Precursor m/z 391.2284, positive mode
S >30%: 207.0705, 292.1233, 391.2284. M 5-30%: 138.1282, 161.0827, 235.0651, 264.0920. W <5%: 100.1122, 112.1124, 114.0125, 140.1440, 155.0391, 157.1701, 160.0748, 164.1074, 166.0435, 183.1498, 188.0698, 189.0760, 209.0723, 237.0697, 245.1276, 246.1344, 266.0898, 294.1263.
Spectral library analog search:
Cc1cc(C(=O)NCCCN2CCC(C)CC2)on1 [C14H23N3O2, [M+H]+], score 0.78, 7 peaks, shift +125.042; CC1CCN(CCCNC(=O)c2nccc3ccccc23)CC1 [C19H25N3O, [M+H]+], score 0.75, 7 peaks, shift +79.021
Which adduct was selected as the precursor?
[M+H]+
Neutral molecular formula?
C19H30N6OS
Looking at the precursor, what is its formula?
C19H31N6OS+
Elucidated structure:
CSc1nc2nc(C)c(CC(=O)NCCCN3CCCCC3C)c(C)n2n1
Instrument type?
Bruker timsTOF Pro 2
Collision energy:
20/40/60 eV combined
CCS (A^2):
194.6
